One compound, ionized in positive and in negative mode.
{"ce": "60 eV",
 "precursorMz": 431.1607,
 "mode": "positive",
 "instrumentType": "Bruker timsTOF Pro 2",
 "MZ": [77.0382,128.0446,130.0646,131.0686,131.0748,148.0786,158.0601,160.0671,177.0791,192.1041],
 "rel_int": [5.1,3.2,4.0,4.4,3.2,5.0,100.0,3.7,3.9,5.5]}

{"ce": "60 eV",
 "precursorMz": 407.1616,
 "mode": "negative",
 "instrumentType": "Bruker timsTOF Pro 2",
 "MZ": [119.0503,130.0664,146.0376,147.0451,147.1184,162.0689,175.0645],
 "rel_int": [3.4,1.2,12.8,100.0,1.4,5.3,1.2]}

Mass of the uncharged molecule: 408.1715 from 431.1607 as [M+Na]+; 408.1689 from 407.1616 as [M-H]-.
Q: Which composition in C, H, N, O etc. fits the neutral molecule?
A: C23H24N2O5
Q: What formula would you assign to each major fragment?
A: from the [M+Na]+ precursor, 192.1041 C11H14NO2+; 177.0791 C10H11NO2+; 158.0601 C10H8NO+; 148.0786 C9H10NO+; 77.0382 C6H5+
Q: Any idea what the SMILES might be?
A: COc1cc2c(cc1OC)C(CC(=O)O)N(C(=O)c1cn(C)c3ccccc13)CC2
